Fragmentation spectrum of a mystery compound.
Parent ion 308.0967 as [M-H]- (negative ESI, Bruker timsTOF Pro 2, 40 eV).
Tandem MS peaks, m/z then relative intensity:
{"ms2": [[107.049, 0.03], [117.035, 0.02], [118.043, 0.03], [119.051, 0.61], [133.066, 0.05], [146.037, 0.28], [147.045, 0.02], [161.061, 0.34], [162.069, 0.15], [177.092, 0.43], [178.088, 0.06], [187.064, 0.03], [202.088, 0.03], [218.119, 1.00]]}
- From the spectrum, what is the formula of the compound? C15H19NO4S
- What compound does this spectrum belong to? 3-[3-(4-methoxyphenyl)propanamido]thiolane-3-carboxylic acid
- Predicted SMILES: COc1ccc(CCC(=O)NC2(C(=O)O)CCSC2)cc1
